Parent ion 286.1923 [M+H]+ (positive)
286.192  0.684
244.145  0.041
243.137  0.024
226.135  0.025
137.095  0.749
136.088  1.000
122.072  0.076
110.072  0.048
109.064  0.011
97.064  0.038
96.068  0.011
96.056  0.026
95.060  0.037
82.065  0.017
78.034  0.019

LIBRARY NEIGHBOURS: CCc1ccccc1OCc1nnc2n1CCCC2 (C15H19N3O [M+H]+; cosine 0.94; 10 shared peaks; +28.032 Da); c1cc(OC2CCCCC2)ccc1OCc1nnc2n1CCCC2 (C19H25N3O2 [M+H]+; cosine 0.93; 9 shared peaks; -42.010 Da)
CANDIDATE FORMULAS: C17H23N3O (+3.2 ppm), C16H28ClNO (-3.2 ppm), C12H23F4N3 (+7.8 ppm), C14H27N3OS (-8.6 ppm); 11 CHNOPSFCl formulas within 10 ppm
FORMULA: C17H23N3O
NEUTRAL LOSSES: C3H6 (propene) to 244.145
SMILES: Cc1ccc(C(C)C)c(OCc2nnc3n2CCCC3)c1
INSTRUMENT: Bruker timsTOF Pro 2
COLLISION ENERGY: 20/40/60 eV combined
CCS: 176.2
